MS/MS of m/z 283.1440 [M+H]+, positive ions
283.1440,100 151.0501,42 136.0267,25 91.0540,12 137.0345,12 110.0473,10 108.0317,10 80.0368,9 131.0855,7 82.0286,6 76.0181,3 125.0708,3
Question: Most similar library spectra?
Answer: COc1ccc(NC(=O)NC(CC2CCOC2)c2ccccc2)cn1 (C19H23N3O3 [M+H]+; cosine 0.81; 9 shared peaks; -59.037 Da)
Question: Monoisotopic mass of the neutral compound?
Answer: 282.1368
Question: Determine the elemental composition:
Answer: C17H18N2O2
Question: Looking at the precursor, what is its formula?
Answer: C17H19N2O2+
Question: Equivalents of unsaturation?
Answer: 10
Question: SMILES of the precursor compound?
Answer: COc1ccc(NC(=O)C(c2ccccc2)C2CC2)cn1
Question: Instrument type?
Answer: Orbitrap ID-X, MSn scans merged into one pseudo-MS2
Question: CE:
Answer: merged NCE 15/20/40/45/60
